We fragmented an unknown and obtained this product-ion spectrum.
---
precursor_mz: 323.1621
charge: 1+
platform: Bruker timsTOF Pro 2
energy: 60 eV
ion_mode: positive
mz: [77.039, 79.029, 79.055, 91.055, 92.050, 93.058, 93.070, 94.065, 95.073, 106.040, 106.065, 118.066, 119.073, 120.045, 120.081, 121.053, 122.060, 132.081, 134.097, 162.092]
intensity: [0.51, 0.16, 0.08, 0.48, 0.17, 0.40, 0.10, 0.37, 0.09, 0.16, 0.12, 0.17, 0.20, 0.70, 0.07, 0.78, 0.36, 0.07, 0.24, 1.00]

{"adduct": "[M+H]+", "neutral_mass": "322.1542", "precursor_ion": "C17H19N6O+", "fragments": "162.092 C10H12NO+, 120.045 C7H6NO+, 77.039 C6H5+", "formula": "C17H18N6O", "smiles": "Cc1cc(C(=O)Nc2cnn(-c3ncccn3)c2)c(C)n1C1CC1"}
